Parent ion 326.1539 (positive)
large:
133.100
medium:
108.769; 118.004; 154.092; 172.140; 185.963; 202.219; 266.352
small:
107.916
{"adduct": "[M+NH4]+", "candidate_formulas": "C8H20N8OS2 (-0.2 ppm), C15H20N2O3S (+2.0 ppm), C7H19ClF2N6O3 (+8.3 ppm); 42 CHNOPSFCl formulas within 10 ppm", "formula": "C15H20N2O3S", "fragments": "133.100 C10H13+", "smiles": "Cc1cc(CS(=O)(=O)NC(C)c2c(C)cccc2C)no1", "instrument": "Bruker timsTOF Pro 2", "collision_energy": "stepped 20/40/60 eV", "ccs": "249.8"}
